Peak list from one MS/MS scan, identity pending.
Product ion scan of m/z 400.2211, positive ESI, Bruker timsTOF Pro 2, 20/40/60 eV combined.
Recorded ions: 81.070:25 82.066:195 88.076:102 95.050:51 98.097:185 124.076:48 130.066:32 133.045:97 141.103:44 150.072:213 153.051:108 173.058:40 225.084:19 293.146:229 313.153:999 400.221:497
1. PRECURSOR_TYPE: [M+H]+
2. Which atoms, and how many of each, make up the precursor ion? C20H29F3N3O2+
3. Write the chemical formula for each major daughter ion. 313.153 C16H20F3N2O+; 293.146 C16H19F2N2O+; 150.072 C9H9FN+; 98.097 C6H12N+; 82.066 C5H8N+
4. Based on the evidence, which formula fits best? C20H28F3N3O2
5. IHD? 7
6. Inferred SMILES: CC(NC(=O)N1CCC(C)(N2CCOCC2)CC1)c1ccccc1C(F)(F)F
